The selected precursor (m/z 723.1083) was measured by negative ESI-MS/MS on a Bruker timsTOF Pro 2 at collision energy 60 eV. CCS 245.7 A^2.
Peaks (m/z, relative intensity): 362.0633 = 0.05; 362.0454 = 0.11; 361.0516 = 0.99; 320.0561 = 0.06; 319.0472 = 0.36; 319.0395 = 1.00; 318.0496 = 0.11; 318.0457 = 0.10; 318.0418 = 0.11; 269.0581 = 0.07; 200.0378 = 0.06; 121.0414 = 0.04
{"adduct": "[2M-H]-", "formula": "C16H14N2O6S", "smiles": "O=C1COc2ccc(NS(=O)(=O)c3ccc4c(c3)OCCO4)cc2N1"}
